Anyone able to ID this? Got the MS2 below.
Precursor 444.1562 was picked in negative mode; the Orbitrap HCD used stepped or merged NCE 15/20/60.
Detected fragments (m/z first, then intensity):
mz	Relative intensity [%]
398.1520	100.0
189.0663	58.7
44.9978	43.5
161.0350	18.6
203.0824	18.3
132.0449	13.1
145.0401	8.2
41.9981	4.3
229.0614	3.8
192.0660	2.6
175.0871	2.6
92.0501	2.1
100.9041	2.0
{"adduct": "[M+HCOO]-", "fragments": "398.1520 C21H21FN3O4-; 203.0824 C11H11N2O2-; 189.0663 C10H9N2O2-; 161.0350 C8H5N2O2-; 132.0449 C8H6NO-", "neutral_losses": "CH2O2 (formic acid from the adduct) to 398.1520", "formula": "C21H22FN3O4", "smiles": "CCn1c(=O)c2ccccc2n(CC(=O)NC(C)c2cc(F)ccc2OC)c1=O"}
